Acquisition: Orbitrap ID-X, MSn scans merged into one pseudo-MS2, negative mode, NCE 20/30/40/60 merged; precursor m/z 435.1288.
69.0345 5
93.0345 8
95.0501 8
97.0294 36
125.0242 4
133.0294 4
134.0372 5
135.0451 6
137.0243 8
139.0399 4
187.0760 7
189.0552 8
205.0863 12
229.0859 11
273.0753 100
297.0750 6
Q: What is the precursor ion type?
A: [M-H]-
Q: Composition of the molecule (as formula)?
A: C21H24O10
Q: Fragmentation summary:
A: 273.0753 C15H13O5-; 229.0859 C14H13O3-; 189.0552 C11H9O3-; 97.0294 C5H5O2-; 95.0501 C6H7O-
Q: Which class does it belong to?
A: Flavonoid glycosides
Q: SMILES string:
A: OCC1OC(Oc2cc(O)c3c(c2)OC(c2ccc(O)cc2)C(O)C3)C(O)C(O)C1O
Q: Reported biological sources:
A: Wisteria floribunda
